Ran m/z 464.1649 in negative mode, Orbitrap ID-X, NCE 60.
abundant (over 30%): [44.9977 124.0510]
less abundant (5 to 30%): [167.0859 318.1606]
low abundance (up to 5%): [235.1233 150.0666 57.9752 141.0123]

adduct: [M+HCOO]-
candidate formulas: C24H25N3O2S (-0.1 ppm), C17H30F4NO2PS (-1.0 ppm), C16H33Cl2FN3O2P (-1.1 ppm), C12H25F3N7O4P (+2.2 ppm), C25H26NO3P (+4.0 ppm); 73 CHNOPSFCl formulas within 5 ppm
formula: C24H25N3O2S
groups: amide, thioether, benzene ring, pyrimidine
smiles: Cc1cnc2n(c1=O)C(CC(=O)NCCC(c1ccccc1)c1ccccc1)CS2
